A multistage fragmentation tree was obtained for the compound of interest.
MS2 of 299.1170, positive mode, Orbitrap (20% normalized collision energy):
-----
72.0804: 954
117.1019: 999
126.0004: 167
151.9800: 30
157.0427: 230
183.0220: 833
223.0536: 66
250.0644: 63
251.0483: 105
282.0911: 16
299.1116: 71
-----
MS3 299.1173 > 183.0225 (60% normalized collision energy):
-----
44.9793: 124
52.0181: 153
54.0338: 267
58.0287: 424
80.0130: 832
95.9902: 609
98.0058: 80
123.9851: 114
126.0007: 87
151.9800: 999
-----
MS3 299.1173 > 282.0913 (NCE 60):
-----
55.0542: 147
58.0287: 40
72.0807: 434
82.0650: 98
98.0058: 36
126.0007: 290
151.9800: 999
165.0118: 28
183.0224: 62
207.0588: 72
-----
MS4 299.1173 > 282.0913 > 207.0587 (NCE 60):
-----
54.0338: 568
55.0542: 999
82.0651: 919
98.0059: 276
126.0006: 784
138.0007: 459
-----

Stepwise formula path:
C12H19N4O3S+ -(C5H12N2O)-> C7H7N2O2S+
C12H19N4O3S+ -(H3N)-> C12H16N3O3S+ -(C2H5NO2)-> C10H11N2OS+
Adduct	[M+H]+
Formula	C12H18N4O3S
Smiles	CNC(=O)c1ccsc1NC(=O)NC(C(N)=O)C(C)C
